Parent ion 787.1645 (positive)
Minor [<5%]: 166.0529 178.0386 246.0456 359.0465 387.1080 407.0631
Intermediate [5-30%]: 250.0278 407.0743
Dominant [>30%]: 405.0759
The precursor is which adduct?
[2M+Na]+
Exact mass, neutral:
382.0866
Neutral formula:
C16H19ClN4O3S
Which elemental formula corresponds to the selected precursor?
C32H38Cl2N8NaO6S2+
Proposed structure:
CN(Cc1cccc(Cl)c1)C(=O)Nc1ccc(S(=O)(=O)N(C)C)cn1
Which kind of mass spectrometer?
Bruker timsTOF Pro 2
Energy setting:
60 eV
CCS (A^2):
265.0
